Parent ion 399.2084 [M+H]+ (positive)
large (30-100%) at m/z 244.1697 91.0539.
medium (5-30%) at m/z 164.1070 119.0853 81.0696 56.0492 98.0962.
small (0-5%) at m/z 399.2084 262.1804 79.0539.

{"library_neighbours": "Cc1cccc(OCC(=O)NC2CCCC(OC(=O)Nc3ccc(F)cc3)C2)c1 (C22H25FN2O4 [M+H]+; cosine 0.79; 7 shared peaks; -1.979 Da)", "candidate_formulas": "C25H31ClO2 (-0.3 ppm), C23H27FN2O3 (+1.4 ppm), C22H32ClFO3 (-3.2 ppm); 41 CHNOPSFCl formulas within 5 ppm", "formula": "C23H27FN2O3", "groups": "amide; carbamate; benzene ring; aryl fluoride", "smiles": "CCC(C(=O)NC1CCCC(OC(=O)Nc2ccc(F)cc2)C1)c1ccccc1", "instrument": "Orbitrap ID-X", "collision_energy": "NCE 15/20/60 merged"}
